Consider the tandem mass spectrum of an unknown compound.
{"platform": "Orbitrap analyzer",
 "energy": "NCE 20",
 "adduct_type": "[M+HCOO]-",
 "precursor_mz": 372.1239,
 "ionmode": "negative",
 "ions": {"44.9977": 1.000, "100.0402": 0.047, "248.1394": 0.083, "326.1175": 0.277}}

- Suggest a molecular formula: C14H21N3O4S
- Substructure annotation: aniline nitrogen, sulfonamide, urea, benzene ring
- Structure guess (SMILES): CN(c1cccc(CNC(=O)NC2(C)COC2)c1)S(C)(=O)=O
